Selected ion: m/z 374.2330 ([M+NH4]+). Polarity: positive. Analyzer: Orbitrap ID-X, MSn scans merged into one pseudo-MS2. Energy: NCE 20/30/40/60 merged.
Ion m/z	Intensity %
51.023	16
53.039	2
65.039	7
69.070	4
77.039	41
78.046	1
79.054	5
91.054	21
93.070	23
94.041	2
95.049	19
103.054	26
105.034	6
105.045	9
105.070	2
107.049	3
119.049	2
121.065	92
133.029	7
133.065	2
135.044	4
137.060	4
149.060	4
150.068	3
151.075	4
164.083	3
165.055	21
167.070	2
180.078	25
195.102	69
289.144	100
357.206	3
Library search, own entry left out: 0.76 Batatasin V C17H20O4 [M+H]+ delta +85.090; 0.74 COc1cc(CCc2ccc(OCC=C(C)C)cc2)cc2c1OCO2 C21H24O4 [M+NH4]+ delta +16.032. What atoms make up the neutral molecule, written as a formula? C22H28O4. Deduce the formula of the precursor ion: C22H32NO4+. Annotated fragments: 289.144 C17H21O4+, 195.102 C11H15O3+, 121.065 C8H9O+. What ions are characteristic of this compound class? 121.065 = methoxybenzyl; 91.054 = benzyl/tropylium; 77.039 = phenyl. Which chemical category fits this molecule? Phenylpropanoids and polyketides > Stilbenes. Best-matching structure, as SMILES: COc1cc(CCc2ccc(OCC=C(C)C)cc2)cc(OC)c1OC.
